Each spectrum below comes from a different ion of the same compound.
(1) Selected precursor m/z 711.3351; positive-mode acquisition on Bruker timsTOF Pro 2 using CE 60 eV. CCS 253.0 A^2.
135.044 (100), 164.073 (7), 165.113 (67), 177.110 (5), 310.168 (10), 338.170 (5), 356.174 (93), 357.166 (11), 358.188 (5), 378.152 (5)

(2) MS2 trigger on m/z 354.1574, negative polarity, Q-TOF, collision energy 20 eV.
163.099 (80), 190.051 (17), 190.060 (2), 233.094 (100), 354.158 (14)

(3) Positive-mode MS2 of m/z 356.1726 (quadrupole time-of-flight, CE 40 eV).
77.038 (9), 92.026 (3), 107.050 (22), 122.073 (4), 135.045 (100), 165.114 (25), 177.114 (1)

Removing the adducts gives 355.1639 from 711.3351 as [2M+H]+, 355.1647 from 354.1574 as [M-H]-, 355.1653 from 356.1726 as [M+H]+.
{"formula": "C18H21N5O3", "fragments": "from the [2M+H]+ precursor, 356.174 C18H22N5O3+, 310.168 C17H20N5O+, 135.044 C8H7O2+", "smiles": "C(=O)(CNC(=O)c1cccc(OC)c1)N1CCn2c(nnc2C2CC2)C1", "name": "N-(2-{3-cyclopropyl-5H,6H,7H,8H-[1,2,4]triazolo[4,3-a]pyrazin-7-yl}-2-oxoethyl)-3-methoxybenzamide"}
